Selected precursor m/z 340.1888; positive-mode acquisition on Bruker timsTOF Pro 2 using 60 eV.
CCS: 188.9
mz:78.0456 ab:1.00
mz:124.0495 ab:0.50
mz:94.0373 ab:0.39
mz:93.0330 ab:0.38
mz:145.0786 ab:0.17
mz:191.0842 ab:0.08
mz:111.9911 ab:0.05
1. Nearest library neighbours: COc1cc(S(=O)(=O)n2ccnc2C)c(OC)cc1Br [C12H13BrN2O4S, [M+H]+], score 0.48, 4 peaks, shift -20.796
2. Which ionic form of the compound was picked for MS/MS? [M+Na]+
3. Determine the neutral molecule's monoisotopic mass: 317.1991
4. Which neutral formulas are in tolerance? C12H27N7OS (-0.6 ppm), C19H27NO3 (+1.5 ppm), C17H29F2NS (+2.2 ppm), C14H27F4NO2 (+5.6 ppm), C15H23N7O (+10.0 ppm); 14 CHNOPSFCl formulas within 10 ppm
5. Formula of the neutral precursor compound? C19H27NO3
6. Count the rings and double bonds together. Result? 7
7. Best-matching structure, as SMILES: CC(C)(C)OC(C(=O)N1CC2(CCOCC2)C1)c1ccccc1
